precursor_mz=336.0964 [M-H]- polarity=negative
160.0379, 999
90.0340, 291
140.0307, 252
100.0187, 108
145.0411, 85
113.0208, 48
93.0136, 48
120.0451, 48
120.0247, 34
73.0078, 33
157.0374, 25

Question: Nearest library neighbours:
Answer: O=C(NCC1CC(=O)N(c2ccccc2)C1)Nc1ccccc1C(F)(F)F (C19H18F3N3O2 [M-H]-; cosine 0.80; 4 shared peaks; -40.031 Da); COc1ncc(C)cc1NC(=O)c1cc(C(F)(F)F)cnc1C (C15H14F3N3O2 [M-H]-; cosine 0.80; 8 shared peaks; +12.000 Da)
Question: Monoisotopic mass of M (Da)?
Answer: 337.1038
Question: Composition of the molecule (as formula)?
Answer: C16H14F3N3O2
Question: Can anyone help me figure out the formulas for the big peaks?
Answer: 160.0379 C7H5F3N-, 145.0411 C8H5N2O-, 140.0307 C7H4F2N-, 120.0451 C7H6NO-, 120.0247 C7H3FN-, 100.0187 C7H2N-, 90.0340 C6H4N-, 73.0078 C6H-
Question: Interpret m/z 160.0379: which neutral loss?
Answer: C9H8N2O2
Question: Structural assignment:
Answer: Cc1ncc(C(F)(F)F)cc1C(=O)Nc1cnc2c(c1)COCC2
Question: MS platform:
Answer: Bruker timsTOF Pro 2
Question: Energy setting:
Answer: 60 eV
Question: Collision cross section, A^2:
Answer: 188.1
